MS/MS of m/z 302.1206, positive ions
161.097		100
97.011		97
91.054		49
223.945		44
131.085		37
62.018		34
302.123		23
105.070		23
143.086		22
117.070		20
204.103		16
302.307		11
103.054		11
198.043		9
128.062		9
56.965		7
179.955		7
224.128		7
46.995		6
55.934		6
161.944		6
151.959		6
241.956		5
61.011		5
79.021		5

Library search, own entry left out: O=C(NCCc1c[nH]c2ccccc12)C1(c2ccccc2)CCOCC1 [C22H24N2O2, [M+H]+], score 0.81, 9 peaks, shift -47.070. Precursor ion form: [M+H]+. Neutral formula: C17H19NO2S. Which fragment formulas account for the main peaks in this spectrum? 161.097 C11H13O+, 143.086 C11H11+, 131.085 C10H11+, 117.070 C9H9+, 105.070 C8H9+, 103.054 C8H7+, 97.011 C5H5S+, 91.054 C7H7+. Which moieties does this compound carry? amide, benzene ring, thiophene. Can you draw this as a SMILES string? O=C(NCc1ccsc1)C1(c2ccccc2)CCOCC1. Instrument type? Orbitrap ID-X. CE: stepped or merged NCE 20/30/60.
